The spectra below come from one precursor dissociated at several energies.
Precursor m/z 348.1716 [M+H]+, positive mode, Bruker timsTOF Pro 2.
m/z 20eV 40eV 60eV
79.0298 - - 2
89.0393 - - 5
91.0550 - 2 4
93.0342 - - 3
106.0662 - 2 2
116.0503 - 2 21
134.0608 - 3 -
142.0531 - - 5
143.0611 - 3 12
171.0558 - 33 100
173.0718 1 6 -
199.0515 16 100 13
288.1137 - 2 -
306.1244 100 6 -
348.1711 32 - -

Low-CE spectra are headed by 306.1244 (C18H16N3O2+); high-CE spectra are headed by 171.0558 (C10H7N2O+).
1. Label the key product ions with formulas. 306.1244 C18H16N3O2+, 199.0515 C11H7N2O2+, 171.0558 C10H7N2O+, 143.0611 C9H7N2+, 116.0503 C8H6N+
2. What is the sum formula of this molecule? C21H21N3O2
3. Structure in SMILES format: Cc1cccc(C(C)C)c1NC(=O)c1cccc(Oc2cnccn2)c1
